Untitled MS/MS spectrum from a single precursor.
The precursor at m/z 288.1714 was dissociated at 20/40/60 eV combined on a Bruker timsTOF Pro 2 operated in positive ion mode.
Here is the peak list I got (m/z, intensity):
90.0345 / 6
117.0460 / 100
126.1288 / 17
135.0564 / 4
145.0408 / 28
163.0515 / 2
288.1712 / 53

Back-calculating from [M+H]+, 288.1714 - 1.0073 yields a neutral mass of 287.1641 Da.
The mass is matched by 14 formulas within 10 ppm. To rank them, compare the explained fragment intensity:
C16H21N3O2 +2.6 ppm, 100%
C7H23FN7O2P +2.2 ppm, 64%
C9H18FN9O +8.0 ppm, 17%
Note: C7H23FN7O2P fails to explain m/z 126.1288, but C16H21N3O2 accounts for it as C8H16N+.
Going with C16H21N3O2 here - most fragments fit it, +2.6 ppm off, RDBE 8.
MS2 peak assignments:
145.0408 C8H5N2O+, loss of C8H17NO
126.1288 C8H16N+, loss of C8H6N2O2
117.0460 C7H5N2+, loss of C9H17NO2
Substructures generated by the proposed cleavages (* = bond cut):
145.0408 *C(=O)c1ccc2cc[nH]c2n1
126.1288 *CC1(CC)CCN(*)CC1
117.0460 *c1ccc2cc[nH]c2n1
Identified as (4-ethyl-1-{1H-pyrrolo[2,3-b]pyridine-6-carbonyl}piperidin-4-yl)methanol (C16H21N3O2); SMILES: CCC1(CO)CCN(C(=O)c2ccc3cc[nH]c3n2)CC1
